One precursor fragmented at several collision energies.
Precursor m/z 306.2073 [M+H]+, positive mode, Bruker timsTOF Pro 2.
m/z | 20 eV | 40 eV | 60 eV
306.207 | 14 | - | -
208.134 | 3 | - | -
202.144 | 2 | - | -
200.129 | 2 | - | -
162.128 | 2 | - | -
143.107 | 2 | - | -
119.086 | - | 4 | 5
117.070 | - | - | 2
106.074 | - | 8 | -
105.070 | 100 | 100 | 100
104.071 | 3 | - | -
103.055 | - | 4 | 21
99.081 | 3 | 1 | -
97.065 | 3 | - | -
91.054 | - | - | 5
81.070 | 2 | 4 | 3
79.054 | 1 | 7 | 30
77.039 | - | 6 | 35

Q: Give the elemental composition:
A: C18H27NO3
Q: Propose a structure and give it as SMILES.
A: Cc1ccccc1CN(C)C(=O)C(C)OCC1CCCCO1
